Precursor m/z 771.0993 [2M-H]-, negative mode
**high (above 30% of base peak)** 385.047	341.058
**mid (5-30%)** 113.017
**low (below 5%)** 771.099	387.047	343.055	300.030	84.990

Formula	C16H13F3N2O4S
Fragments	341.058 C15H12F3N2O2S-
Groups	carboxylic acid, amide, benzene ring, thiazole, trifluoromethyl
Smiles	O=C(O)c1csc(CNC(=O)C2CC2c2ccccc2OC(F)(F)F)n1
Name	2-[({2-[2-(trifluoromethoxy)phenyl]cyclopropyl}formamido)methyl]-1,3-thiazole-4-carboxylic acid
Instrument	Bruker timsTOF Pro 2
Collision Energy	20/40/60 eV combined
Ccs	261.1
